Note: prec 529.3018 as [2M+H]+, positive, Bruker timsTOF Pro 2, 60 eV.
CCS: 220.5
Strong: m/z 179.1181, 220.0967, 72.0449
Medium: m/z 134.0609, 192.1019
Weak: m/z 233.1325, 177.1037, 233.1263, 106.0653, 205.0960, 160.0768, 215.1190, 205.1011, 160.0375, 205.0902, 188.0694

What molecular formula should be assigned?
C14H20N2O3
Report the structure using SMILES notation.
COCCC(=O)Nc1ccc(C)c(C(=O)N(C)C)c1
